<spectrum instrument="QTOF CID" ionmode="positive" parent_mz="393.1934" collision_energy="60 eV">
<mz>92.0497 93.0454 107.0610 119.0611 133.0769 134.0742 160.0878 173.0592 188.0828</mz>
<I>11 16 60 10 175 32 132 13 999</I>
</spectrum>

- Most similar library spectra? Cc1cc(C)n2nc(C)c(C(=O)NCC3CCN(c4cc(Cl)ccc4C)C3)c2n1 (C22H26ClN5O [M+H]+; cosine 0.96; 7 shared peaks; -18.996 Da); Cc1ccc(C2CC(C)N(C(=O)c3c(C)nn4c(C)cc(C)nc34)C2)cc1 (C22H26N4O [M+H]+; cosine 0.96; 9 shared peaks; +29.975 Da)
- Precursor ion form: [M+H]+
- Formula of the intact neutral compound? C22H24N4O3
- Main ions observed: 188.0828 C10H10N3O+; 160.0878 C9H10N3+
- What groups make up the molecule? carboxylic acid; amide; benzene ring; piperidine; pyrazole; pyrimidine
- Putative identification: 4-phenyl-1-{2,5,7-trimethylpyrazolo[1,5-a]pyrimidine-3-carbonyl}piperidine-4-carboxylic acid
- Top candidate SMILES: Cc1cc(C)n2nc(C)c(C(=O)N3CCC(C(=O)O)(c4ccccc4)CC3)c2n1
